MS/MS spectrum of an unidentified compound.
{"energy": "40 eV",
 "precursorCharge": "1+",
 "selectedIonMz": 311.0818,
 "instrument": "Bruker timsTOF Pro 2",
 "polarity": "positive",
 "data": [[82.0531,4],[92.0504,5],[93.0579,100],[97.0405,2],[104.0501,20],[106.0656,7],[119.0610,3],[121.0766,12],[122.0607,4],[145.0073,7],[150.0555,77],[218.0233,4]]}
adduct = [M+H]+
fragments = 150.0555 C8H8NO2+; 104.0501 C7H6N+; 93.0579 C6H7N+
formula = C12H14N4O4S
smiles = Cn1nccc1S(=O)(=O)NC(Cc1ccncc1)C(=O)O
